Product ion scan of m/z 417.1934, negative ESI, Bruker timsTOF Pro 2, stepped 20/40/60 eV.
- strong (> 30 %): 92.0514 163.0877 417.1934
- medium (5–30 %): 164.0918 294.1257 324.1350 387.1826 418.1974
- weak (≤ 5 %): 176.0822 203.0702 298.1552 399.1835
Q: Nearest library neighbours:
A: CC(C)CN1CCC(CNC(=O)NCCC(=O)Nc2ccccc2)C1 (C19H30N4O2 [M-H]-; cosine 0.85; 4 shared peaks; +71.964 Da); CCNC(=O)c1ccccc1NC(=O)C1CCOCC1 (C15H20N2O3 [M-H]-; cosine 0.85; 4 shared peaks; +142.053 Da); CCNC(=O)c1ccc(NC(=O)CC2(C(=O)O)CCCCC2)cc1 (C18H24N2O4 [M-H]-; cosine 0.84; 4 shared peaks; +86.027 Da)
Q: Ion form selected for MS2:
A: [M-H]-
Q: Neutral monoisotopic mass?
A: 418.2005
Q: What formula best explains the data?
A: C24H26N4O3
Q: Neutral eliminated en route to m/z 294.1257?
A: C7H9NO
Q: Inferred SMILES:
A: CN(CC(=O)Nc1ccccc1)C(=O)C1CCOC1c1cnn(Cc2ccccc2)c1
